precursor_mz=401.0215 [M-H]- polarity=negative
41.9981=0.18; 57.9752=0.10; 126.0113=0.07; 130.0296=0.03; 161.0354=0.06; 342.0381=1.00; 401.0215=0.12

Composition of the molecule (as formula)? C16H11ClN6O3S
Write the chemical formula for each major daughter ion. 57.9752 CNS-, 41.9981 CNO-
Which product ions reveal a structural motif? 41.9981 = cyanate
Which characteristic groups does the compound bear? nitro; benzene ring; pyrazole; aryl chloride
What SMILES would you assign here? NC(=S)n1[nH]c(-c2ccc([N+](=O)[O-])cc2)c(N=Nc2cccc(Cl)c2)c1=O
Instrument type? Orbitrap ID-X
Which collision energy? merged NCE 15/20/60
